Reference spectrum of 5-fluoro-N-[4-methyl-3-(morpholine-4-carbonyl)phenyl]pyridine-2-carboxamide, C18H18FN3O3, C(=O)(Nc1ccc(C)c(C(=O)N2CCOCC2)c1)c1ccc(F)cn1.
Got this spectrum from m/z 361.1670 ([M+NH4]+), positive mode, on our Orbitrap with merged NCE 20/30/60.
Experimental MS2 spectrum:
<peaks>
70.029:0.05 <C3H4NO+>
114.035:0.38
142.030:0.22
174.071:0.11
201.082:0.03 <C12H10FN2+>
202.066:0.22
229.077:0.15 <C13H10FN2O+>
257.072:1.00 <C14H10FN2O2+>
344.140:0.32 <C18H19FN3O3+>
</peaks>
